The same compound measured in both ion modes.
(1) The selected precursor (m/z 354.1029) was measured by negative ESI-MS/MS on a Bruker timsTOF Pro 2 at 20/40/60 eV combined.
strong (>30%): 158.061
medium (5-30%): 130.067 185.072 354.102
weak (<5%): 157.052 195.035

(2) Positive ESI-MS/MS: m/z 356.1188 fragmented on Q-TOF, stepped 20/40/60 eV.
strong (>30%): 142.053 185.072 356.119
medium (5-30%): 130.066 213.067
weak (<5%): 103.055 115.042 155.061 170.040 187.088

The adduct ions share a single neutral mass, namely 355.1102 from 354.1029 as [M-H]-, 355.1115 from 356.1188 as [M+H]+.
What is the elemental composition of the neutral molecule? C17H17N5O2S. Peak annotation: from the [M+H]+ precursor, 213.067 C12H9N2O2+; 185.072 C11H9N2O+; 170.040 C6H8N3OS+; 155.061 C10H7N2+; 142.053 C9H6N2+. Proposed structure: c1(C(C)C)nnc(NC(=O)c2nn(-c3ccc(C)cc3)ccc2=O)s1. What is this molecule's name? 1-(4-methylphenyl)-4-oxo-N-[5-(propan-2-yl)-1,3,4-thiadiazol-2-yl]-1,4-dihydropyridazine-3-carboxamide.
